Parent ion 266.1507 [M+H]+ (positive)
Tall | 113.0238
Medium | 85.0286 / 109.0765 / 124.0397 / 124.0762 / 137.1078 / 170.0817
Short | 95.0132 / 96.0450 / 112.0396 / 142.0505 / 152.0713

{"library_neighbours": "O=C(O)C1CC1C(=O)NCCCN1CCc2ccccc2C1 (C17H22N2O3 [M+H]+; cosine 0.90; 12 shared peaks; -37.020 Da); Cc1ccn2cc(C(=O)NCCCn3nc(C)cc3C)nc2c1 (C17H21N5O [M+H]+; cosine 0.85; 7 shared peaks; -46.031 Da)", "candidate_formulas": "C13H19N3O3 (+2.9 ppm), C12H24ClNO3 (-4.0 ppm), C11H16FN7 (-6.4 ppm), C7H20N7O2P (+6.8 ppm); 11 CHNOPSFCl formulas within 10 ppm", "formula": "C13H19N3O3", "rdbe": "6", "smiles": "Cc1cc(C)n(CCCNC(=O)C2CC2C(=O)O)n1", "instrument": "Bruker timsTOF Pro 2", "collision_energy": "40 eV", "ccs": "165.0"}
